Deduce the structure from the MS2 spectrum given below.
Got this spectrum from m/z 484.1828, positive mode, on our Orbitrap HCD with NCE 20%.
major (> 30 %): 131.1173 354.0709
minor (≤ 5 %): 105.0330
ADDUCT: [M+H]+
PRECURSOR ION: C26H31ClN3O2S+
DIAGNOSTIC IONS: 105.0330 = benzoyl
FORMULA: C26H30ClN3O2S
RDBE: 13
SMILES: c1ccc(C(=O)Nc2sc(CC)cc2C(c2ccc(Cl)cc2)N2CCN(CCO)CC2)cc1
